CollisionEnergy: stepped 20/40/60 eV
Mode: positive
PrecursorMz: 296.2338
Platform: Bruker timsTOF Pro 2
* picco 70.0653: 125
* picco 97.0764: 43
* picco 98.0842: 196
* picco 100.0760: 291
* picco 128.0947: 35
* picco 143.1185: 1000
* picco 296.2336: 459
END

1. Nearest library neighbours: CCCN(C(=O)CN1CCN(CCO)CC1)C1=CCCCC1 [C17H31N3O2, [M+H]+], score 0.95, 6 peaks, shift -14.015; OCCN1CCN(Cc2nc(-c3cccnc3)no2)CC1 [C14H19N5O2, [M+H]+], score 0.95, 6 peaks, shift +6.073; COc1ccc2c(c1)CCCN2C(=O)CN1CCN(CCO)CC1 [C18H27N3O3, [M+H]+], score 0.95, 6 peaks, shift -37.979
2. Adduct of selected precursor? [M+H]+
3. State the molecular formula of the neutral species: C16H29N3O2
4. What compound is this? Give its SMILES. CCN(C(=O)CN1CCN(CCO)CC1)C1=CCCCC1
5. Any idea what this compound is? N-(cyclohex-1-en-1-yl)-N-ethyl-2-[4-(2-hydroxyethyl)piperazin-1-yl]acetamide
